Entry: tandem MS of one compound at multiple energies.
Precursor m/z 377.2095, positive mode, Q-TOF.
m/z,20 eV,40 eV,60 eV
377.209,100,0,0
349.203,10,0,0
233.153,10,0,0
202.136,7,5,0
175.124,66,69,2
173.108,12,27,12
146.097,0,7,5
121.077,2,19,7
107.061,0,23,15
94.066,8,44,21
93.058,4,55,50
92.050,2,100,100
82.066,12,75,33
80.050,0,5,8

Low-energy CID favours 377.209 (C21H25N6O+), whereas high-energy CID favours 92.050 (C6H6N+).
Question: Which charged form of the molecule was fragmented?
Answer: [M+H]+
Question: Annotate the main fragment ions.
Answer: 175.124 C11H15N2+; 173.108 C11H13N2+; 121.077 C7H9N2+; 107.061 C6H7N2+; 94.066 C6H8N+; 93.058 C6H7N+; 92.050 C6H6N+; 82.066 C5H8N+
Question: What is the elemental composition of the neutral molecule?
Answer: C21H24N6O
Question: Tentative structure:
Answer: O=C(Cn1cc(-c2ccccc2)nn1)NC1CCN(Cc2cccnc2)CC1
